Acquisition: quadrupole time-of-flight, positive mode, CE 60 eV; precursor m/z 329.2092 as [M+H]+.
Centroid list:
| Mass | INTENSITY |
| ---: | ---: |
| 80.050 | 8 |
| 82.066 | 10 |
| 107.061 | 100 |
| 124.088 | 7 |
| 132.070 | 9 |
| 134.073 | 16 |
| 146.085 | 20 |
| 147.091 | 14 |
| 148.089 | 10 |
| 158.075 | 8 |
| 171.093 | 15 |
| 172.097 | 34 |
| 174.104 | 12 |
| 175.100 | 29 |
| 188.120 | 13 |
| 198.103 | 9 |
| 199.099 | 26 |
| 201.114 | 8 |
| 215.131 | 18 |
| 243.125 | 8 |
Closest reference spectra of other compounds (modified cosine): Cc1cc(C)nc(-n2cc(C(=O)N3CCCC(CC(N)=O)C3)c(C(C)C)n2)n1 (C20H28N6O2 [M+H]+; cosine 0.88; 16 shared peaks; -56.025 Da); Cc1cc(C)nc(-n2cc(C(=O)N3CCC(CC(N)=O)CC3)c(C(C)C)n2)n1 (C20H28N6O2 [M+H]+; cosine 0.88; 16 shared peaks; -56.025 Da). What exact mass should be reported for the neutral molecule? 328.2012. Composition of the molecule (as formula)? C17H24N6O. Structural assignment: Cc1cc(C)nc(-n2cc(C(=O)N3CCNCC3)c(C(C)C)n2)n1.
